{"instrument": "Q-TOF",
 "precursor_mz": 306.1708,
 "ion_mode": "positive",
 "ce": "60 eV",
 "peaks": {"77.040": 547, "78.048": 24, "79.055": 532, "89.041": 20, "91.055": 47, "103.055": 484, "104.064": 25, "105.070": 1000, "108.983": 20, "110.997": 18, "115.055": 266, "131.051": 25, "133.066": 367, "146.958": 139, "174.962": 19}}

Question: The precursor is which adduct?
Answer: [M+H]+
Question: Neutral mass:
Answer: 305.1627
Question: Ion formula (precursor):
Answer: C17H24NO4+
Question: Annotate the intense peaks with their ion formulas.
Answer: 133.066 C9H9O+, 115.055 C9H7+, 105.070 C8H9+, 103.055 C8H7+, 91.055 C7H7+, 79.055 C6H7+, 77.040 C6H5+
Question: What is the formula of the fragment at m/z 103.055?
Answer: C8H7+
Question: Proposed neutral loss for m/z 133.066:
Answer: C8H15NO3
Question: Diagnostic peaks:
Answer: 91.055 = benzyl/tropylium, 77.040 = phenyl
Question: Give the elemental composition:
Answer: C17H23NO4
Question: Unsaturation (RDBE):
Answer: 7
Question: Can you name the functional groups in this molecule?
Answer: carboxylic acid; amide; methoxy; benzene ring; piperidine
Question: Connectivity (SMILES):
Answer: CCc1ccccc1C(=O)N1CCCC(COC)(C(=O)O)C1
